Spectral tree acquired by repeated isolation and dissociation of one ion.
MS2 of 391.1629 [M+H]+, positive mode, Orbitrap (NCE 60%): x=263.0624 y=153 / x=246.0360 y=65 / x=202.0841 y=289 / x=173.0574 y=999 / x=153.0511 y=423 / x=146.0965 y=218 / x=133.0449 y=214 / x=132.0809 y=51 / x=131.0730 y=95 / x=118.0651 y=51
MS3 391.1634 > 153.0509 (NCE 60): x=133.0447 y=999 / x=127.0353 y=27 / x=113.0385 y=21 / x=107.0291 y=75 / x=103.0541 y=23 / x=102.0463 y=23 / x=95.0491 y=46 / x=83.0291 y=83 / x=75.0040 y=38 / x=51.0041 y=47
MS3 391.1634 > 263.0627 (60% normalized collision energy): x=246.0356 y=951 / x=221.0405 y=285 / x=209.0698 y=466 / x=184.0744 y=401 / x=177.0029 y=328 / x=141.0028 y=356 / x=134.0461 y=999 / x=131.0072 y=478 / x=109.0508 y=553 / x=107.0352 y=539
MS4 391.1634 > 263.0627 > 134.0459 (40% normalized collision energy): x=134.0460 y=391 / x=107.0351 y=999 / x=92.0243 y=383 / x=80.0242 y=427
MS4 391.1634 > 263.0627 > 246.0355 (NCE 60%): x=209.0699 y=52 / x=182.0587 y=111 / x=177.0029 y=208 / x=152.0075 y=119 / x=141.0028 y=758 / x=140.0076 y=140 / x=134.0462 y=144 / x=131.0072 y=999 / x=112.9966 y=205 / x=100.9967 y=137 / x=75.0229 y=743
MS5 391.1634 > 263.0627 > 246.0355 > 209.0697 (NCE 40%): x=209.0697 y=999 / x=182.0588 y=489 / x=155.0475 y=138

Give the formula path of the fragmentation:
C21H22F3N2O2+ -(C12H15FN2O2)-> C9H7F2+
C21H22F3N2O2+ -(C8H13F)-> C13H9F2N2O2+ -(H3N)-> C13H6F2NO2+
Formula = C21H21F3N2O2
Class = Organoheterocyclic compounds > Benzoxazines
Smiles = O=C1Nc2ccccc2C2(CCN(CCc3ccc(C(F)(F)F)cc3)CC2)O1
